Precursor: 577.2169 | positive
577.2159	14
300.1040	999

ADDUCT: [2M+Na]+
NEUTRAL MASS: 277.1136
FORMULA: C15H19NO2S
FRAGMENTS: 300.1040 C15H19NNaO2S+
INSTRUMENT: Bruker timsTOF Pro 2
COLLISION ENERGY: 20/40/60 eV combined
CCS: 226.2
